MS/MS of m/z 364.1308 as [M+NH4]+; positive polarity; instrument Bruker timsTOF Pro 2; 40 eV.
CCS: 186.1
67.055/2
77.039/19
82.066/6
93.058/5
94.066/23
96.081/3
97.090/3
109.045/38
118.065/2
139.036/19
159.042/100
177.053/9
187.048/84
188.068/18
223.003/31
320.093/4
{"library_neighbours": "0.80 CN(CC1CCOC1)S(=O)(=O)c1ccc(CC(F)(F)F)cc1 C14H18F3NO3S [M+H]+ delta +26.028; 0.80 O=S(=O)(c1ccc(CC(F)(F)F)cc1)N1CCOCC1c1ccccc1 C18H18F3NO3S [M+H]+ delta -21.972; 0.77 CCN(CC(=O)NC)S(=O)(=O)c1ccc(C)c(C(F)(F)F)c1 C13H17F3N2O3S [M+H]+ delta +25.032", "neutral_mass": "346.0963", "formula": "C15H17F3N2O2S", "fragments": "223.003 C8H6F3O2S+, 159.042 C8H6F3+, 77.039 C6H5+", "groups": "nitrile, sulfonamide, benzene ring, trifluoromethyl", "smiles": "CN(C(C)(C#N)C1CC1)S(=O)(=O)c1ccc(CC(F)(F)F)cc1", "name": "N-(1-cyano-1-cyclopropylethyl)-N-methyl-4-(2,2,2-trifluoroethyl)benzene-1-sulfonamide"}
